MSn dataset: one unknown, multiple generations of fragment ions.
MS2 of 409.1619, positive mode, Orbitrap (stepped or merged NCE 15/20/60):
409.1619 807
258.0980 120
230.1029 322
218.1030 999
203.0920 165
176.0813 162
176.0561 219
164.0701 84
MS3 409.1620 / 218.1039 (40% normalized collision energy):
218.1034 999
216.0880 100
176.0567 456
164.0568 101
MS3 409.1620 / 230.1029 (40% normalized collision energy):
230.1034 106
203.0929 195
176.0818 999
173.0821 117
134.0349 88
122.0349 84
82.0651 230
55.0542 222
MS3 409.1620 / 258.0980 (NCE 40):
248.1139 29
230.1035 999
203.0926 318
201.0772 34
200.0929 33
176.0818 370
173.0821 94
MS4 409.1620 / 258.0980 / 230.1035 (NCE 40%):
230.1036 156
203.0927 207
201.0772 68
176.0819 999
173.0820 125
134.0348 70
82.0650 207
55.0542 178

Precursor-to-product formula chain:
C20H21N6O4+, minus C10H9NO3 gives C10H12N5O+
C20H21N6O4+, minus C9H9NO3 gives C11H12N5O+
C20H21N6O4+, minus C8H9NO2 gives C12H12N5O2+, minus CO gives C11H12N5O+
Adduct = [M+H]+
Formula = C20H20N6O4
Smiles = COC(=O)c1ccc(NC(=O)Cn2cnc3nc(N4CCCC4)ncc3c2=O)cc1
